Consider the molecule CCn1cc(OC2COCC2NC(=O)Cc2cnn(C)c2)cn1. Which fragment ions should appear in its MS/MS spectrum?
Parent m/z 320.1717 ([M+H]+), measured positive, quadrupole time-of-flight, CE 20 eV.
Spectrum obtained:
[320.1722,100] C15H22N5O3+;
[302.1624,6] C15H20N5O2+;
[198.1245,82] C9H16N3O2+;
[181.0980,41] C9H13N2O2+;
[180.1143,4] C9H14N3O+;
[171.1137,3] C8H15N2O2+;
[163.0876,4] C9H11N2O+;
[153.0667,2] C7H9N2O2+;
[140.0829,5] C6H10N3O+;
[123.0562,7] C6H7N2O+;
[113.0721,3] C5H9N2O+;
[95.0611,16] C5H7N2+
CCS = 169.1
